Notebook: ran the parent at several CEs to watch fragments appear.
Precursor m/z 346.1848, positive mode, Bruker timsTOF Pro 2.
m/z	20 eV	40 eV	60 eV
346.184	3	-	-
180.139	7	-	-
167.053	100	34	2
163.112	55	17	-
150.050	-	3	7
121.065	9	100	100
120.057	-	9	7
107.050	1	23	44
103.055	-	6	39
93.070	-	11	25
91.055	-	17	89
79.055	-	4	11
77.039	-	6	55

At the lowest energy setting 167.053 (C9H11OS+) is the base peak; at the highest, 121.065 (C8H9O+) is.
Selected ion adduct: [M+H]+
Product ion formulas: 167.053 C9H11OS+; 163.112 C11H15O+; 121.065 C8H9O+; 107.050 C7H7O+; 103.055 C8H7+; 93.070 C7H9+; 91.055 C7H7+; 79.055 C6H7+
Anyone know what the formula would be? C20H27NO2S
Write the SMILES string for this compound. CC(C)COc1cccc(CNC(C)c2ccc(S(C)=O)cc2)c1
